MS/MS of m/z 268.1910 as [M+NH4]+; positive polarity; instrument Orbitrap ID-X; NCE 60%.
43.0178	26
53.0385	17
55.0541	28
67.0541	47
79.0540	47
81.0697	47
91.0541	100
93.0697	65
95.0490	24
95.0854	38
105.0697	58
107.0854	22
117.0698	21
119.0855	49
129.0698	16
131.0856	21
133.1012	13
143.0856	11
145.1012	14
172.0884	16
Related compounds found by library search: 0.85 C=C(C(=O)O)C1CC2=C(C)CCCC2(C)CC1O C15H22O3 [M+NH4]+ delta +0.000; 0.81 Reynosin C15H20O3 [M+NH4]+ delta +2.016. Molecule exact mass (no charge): 250.1569. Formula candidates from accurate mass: C15H22O3 (+1.1 ppm), C8H22N6OS (-1.6 ppm), C13H24F2S (+2.0 ppm), C12H23FO4 (-3.4 ppm), C10H23ClN4O (+4.5 ppm). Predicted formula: C15H22O3. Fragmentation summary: 119.0855 C9H11+; 105.0697 C8H9+; 95.0854 C7H11+; 93.0697 C7H9+; 91.0541 C7H7+; 81.0697 C6H9+; 79.0540 C6H7+; 67.0541 C5H7+. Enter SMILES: C=CC(C)(O)CCC=C(C)C1CC=C(C)C(=O)O1.
